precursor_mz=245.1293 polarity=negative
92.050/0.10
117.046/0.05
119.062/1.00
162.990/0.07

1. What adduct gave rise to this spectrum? [M-H]-
2. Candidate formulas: C14H18N2O2 (-1.0 ppm), C7H18N8S (-3.8 ppm), C9H18F4N2O (+4.3 ppm), C7H15FN8O (+5.2 ppm), C11H19FN2O3 (-5.7 ppm); 10 CHNOPSFCl formulas within 10 ppm
3. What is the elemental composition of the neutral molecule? C14H18N2O2
4. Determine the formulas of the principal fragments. 119.062 C7H7N2-, 117.046 C7H5N2-, 92.050 C6H6N-
5. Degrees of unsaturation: 7
6. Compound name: (1S)-2,2-dimethyl-N-{5H,7H,8H-pyrano[4,3-b]pyridin-3-yl}cyclopropane-1-carboxamide
7. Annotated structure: CC1(C)CC1C(=O)Nc1cnc2c(c1)COCC2
8. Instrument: Bruker timsTOF Pro 2
9. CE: 60 eV
10. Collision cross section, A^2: 164.6
